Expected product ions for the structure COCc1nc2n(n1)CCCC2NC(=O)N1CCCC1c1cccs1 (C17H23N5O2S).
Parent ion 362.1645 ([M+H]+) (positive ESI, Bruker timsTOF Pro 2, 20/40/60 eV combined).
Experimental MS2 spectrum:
97.0112 (13)
103.0547 (8)
134.0718 (26)
135.0267 (6)
136.0874 (14)
137.0424 (36)
151.0983 (57)
154.0690 (9)
166.0981 (72)
177.0775 (57)
180.0482 (10)
183.1245 (96)
209.1036 (26)
313.1123 (8)
330.1391 (6)
362.1652 (100)
